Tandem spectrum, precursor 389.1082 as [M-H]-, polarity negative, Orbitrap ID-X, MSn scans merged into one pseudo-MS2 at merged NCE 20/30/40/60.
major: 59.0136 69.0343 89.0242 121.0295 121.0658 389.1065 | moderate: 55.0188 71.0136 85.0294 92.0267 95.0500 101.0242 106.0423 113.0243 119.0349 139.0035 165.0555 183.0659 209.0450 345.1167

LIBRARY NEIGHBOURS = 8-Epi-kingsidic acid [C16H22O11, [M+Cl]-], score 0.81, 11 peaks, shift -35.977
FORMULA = C16H22O11
PRECURSOR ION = C16H21O11-
FRAGMENTS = 165.0555 C9H9O3-, 121.0658 C8H9O-, 121.0295 C7H5O2-, 101.0242 C4H5O3-, 89.0242 C3H5O3-, 69.0343 C4H5O-, 59.0136 C2H3O2-, 55.0188 C3H3O-
DIAGNOSTIC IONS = 59.0136 = acetate or sugar cross-ring ion
RDBE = 6
NP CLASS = Terpenoids / Monoterpenoids
GROUPS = carboxylic acid, alcohol, glycoside
SMILES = C=CC1C(OC2OC(CO)C(O)C(O)C2O)OC=C(C(=O)O)C1CC(=O)O
NAME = Secologanoside
REPORTED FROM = Sinoadina racemosa, Poraqueiba guianensis, Olea europaea, among others
